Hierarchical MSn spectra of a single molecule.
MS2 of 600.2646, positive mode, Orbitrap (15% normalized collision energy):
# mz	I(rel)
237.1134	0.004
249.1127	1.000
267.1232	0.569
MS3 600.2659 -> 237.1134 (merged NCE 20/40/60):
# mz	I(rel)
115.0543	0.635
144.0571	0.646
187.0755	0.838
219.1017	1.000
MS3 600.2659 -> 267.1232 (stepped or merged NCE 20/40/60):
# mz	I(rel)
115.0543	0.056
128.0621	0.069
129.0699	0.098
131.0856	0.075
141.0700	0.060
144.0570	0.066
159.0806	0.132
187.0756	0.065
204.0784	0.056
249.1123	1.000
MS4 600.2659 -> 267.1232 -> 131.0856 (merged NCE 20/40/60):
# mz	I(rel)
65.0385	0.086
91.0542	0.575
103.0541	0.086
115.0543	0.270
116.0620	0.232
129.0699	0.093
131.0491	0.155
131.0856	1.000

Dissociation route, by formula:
C28H42NO13+ -(C15H25NO9)-> C13H17O4+
C28H42NO13+ -(C14H23NO8)-> C14H19O5+
How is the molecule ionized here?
[M+NH4]+
So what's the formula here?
C28H38O13
What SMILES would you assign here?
Oc1c(OC)cc(C2c3cc(OC)c(OC4OC(CO)C(O)C(O)C4O)c(OC)c3CC(CO)C2CO)cc1OC
